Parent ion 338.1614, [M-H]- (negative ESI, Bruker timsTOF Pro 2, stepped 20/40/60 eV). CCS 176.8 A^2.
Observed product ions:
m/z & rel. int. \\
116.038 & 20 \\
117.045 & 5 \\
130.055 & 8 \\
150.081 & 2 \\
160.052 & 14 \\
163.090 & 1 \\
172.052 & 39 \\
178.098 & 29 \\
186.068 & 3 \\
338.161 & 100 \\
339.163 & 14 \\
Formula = C18H21N5O2
Rdbe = 11
Name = 4-[2-(5-methoxy-1,3-dimethyl-1H-pyrazol-4-yl)pyrrolidine-1-carbonyl]-1H-indazole
Smiles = COc1c(C2CCCN2C(=O)c2cccc3[nH]ncc23)c(C)nn1C
